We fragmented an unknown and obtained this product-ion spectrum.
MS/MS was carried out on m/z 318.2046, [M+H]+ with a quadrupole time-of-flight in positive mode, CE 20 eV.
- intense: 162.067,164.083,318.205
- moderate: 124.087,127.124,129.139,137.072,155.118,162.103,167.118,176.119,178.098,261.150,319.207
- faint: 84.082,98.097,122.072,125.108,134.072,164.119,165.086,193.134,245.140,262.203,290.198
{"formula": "C15H23N7O", "smiles": "CCN1CCN(C(=O)c2nnn(-c3cnn(C)c3)c2C)C(C)C1", "name": "4-ethyl-2-methyl-1-[5-methyl-1-(1-methyl-1H-pyrazol-4-yl)-1H-1,2,3-triazole-4-carbonyl]piperazine"}
